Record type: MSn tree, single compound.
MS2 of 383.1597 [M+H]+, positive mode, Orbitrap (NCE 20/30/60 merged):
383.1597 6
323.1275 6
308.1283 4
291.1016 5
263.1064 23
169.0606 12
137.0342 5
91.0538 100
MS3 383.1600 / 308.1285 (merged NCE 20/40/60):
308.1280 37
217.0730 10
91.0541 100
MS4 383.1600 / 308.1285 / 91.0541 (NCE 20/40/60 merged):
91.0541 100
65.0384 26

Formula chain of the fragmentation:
C21H23N2O5+, minus C2H5NO2 gives C19H18NO3+, minus C12H11NO3 gives C7H7+
1. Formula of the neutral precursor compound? C21H22N2O5
2. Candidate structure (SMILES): COC(=O)C1=C(C)NC(=O)NC1c1ccc(OCc2ccccc2)c(OC)c1
